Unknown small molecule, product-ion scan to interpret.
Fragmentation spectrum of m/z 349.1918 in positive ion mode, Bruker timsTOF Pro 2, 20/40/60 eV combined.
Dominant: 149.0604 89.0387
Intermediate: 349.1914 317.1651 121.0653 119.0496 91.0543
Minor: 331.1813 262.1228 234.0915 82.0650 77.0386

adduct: [M+H]+
neutral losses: CH4O (methanol) to 317.1651
formula: C22H24N2O2
smiles: COCc1cccc(C(=O)N2CCC(c3cc4ccccc4[nH]3)CC2)c1
